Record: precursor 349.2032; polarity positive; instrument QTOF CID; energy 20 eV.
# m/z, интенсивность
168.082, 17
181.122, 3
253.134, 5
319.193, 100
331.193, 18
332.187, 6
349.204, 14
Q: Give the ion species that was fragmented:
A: [M+H]+
Q: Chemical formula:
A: C21H24N4O
Q: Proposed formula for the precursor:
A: C21H25N4O+
Q: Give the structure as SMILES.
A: Cc1nn(C)cc1C1OCCC1NCc1cccc(-c2ccccn2)c1
